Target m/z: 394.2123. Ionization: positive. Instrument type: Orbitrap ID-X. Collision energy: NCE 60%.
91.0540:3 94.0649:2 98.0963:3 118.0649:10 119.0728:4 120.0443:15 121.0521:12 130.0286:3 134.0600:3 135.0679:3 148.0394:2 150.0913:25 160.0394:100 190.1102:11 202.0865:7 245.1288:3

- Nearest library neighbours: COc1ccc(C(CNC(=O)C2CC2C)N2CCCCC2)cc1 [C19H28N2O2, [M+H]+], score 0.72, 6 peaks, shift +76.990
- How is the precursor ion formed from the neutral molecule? [M+H]+
- Which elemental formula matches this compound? C23H27N3O3
- Fragment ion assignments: 160.0394 C9H6NO2+; 150.0913 C9H12NO+; 120.0443 C7H6NO+
- Detected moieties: imide, methoxy, tertiary amine, aniline nitrogen, benzene ring, piperazine
- Predicted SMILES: COc1ccccc1N1CCN(CCCCN2C(=O)c3ccccc3C2=O)CC1
